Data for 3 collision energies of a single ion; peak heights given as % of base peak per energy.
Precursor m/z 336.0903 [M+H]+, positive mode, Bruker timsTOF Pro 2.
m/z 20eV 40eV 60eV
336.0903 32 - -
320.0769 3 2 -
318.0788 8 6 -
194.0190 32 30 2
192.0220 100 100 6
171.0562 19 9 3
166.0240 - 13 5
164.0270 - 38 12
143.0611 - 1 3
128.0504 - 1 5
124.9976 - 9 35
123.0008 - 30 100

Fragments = 192.0220 C10H7ClNO+; 171.0562 C10H7N2O+; 164.0270 C9H7ClN+
Formula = C19H14ClN3O
Smiles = Cn1c(C(=O)Nc2cccc3cccnc23)c(Cl)c2ccccc21
